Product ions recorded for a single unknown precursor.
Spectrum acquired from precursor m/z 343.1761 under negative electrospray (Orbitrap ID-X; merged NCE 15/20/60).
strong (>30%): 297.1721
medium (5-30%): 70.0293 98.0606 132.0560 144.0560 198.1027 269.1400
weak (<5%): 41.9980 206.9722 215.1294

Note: [M+HCOO]- assumed; M = 343.1761 - 44.9982 = 298.1779 Da.
Exam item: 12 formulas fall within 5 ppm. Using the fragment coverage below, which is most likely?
C10H19FN10 +0.3 ppm, 39%
C9H26N6O3S -2.7 ppm, 27%
C17H22N4O -4.9 ppm, 98%
The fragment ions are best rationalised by C17H22N4O (delta -4.9 ppm, RDBE 9).
Sub-formulas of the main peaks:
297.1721 C17H21N4O-, loss of formic acid from the adduct (CH2O2)
269.1400 C15H17N4O-, loss of C3H6O2
198.1027 C12H12N3-, loss of C6H11NO3
144.0560 C8H6N3-, loss of C10H17NO3
132.0560 C7H6N3-, loss of C11H17NO3
98.0606 C5H8NO-, loss of C13H15N3O2
70.0293 C3H4NO-, loss of C15H19N3O2
So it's O=C(NC1CCN(c2nc3ccccc3[nH]2)CC1)C1CCC1, which fits C17H22N4O.
